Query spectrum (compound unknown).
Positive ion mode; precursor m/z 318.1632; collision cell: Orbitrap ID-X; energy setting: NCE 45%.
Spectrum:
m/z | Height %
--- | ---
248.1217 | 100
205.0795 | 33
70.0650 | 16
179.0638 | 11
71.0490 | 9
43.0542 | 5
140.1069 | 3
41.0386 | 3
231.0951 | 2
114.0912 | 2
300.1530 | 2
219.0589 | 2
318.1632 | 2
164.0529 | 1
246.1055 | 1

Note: [M+H]+ assumed; M = 318.1632 - 1.0073 = 317.1559 Da.
5 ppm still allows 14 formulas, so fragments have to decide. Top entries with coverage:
C16H25ClFNO2 +0.4 ppm, 99%
C17H23N3OS -0.8 ppm, 100%
C11H22F3N3O4 -1.0 ppm, 92%
C10H20FN9S +4.0 ppm, 90%
Tie-break: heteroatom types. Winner C17H23N3OS (-0.8 ppm, RDBE 8); runner-up C16H25ClFNO2 needs more element kinds.
Formulas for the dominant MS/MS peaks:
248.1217 C13H18N3S+, loss of C4H6O
205.0795 C11H13N2S+, loss of C6H11NO
179.0638 C9H11N2S+, loss of C8H13NO
71.0490 C4H7O+, loss of C13H17N3S
70.0650 C4H8N+, loss of C13H16N2OS
Fragment-to-structure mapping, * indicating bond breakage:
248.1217 *N1CCN(c2nc3cc(C)cc(C)c3s2)CC1
179.0638 *N(*)c1nc2cc(C)cc(C)c2s1
71.0490 *C(=O)CCC
Our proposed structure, CCCC(=O)N1CCN(c2nc3cc(C)cc(C)c3s2)CC1, matches the formula C17H23N3OS.
Isomeric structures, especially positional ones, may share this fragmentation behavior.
